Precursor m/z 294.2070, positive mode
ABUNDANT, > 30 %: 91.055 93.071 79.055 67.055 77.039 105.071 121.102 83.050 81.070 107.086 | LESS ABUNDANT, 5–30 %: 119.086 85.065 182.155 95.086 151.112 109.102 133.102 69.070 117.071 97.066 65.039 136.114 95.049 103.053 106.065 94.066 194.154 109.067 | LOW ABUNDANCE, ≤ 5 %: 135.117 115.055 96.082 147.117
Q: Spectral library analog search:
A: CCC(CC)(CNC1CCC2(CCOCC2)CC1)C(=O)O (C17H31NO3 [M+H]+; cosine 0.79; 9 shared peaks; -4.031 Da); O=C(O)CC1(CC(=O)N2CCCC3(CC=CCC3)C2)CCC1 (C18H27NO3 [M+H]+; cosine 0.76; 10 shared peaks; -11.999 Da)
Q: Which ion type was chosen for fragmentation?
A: [M+H]+
Q: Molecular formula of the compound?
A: C17H27NO3
Q: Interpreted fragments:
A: 93.071 C7H9+; 91.055 C7H7+; 79.055 C6H7+; 77.039 C6H5+; 67.055 C5H7+
Q: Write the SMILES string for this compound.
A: O=C(C1CCCOC1)N1CC2(CCOCC2)C2CCCC21
Q: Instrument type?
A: Bruker timsTOF Pro 2
Q: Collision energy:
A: 60 eV
Q: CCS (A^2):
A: 167.2
